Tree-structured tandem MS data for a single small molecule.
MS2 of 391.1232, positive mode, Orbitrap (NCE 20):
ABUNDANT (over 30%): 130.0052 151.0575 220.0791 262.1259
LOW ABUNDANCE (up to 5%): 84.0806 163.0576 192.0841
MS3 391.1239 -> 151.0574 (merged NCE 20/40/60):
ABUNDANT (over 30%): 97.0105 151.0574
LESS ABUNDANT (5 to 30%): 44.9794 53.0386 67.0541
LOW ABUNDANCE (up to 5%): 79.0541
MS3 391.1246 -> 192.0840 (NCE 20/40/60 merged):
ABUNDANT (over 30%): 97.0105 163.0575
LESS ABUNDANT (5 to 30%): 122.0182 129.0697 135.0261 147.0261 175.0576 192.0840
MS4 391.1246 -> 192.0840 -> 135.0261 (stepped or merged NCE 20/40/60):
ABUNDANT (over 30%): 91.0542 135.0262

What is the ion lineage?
C20H24ClN2O2S+ -(C11H13ClN2O2)-> C9H11S+
C20H24ClN2O2S+ -(C9H10ClNO2)-> C11H14NS+ -(C3H7N)-> C8H7S+
Identify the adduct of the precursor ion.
[M+H]+
Best-fit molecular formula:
C20H23ClN2O2S
2D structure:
O=C(N1CCC(Oc2ccncc2Cl)CC1)C1(c2cccs2)CCCC1
